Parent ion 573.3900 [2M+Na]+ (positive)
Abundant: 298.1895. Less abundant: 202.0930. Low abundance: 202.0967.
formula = C16H25N3O
fragments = 298.1895 C16H25N3NaO+
groups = amide; pyrazole
smiles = Cn1cc(C(C)(C)C(=O)N2CC(C)(C)C2C2CC2)cn1
instrument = Bruker timsTOF Pro 2
collision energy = 20/40/60 eV combined
ccs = 241.1
